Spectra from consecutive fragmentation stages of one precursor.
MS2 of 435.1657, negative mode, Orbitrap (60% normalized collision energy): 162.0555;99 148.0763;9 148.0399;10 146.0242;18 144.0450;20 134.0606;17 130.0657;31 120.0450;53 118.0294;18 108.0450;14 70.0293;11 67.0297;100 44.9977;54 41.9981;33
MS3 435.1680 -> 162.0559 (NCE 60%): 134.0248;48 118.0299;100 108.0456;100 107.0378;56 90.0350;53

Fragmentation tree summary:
C23H23N4O5- -(C14H15N3O3)-> C9H8NO2-
Question: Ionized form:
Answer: [M+HCOO]-
Question: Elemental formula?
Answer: C22H22N4O3
Question: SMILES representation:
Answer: CC1Oc2ccccc2N(CC(=O)NCc2ccccc2Cn2ccnc2)C1=O
